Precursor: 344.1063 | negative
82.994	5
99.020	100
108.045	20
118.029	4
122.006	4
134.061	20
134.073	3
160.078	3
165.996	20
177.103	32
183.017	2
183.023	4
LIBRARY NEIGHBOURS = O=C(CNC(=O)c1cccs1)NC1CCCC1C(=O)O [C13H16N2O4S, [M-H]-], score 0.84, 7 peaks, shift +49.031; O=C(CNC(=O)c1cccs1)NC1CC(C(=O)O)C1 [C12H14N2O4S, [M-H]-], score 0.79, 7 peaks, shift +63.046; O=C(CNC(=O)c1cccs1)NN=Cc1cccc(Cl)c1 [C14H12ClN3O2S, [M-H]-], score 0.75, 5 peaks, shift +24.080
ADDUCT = [M-H]-
NEUTRAL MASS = 345.1147
FORMULA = C17H19N3O3S
GROUPS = amide, phenol, aniline nitrogen, benzene ring, piperazine, thiophene
SMILES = O=C(NCC(=O)N1CCN(c2ccccc2O)CC1)c1cccs1
INSTRUMENT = Bruker timsTOF Pro 2
COLLISION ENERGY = 40 eV
CCS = 177.1
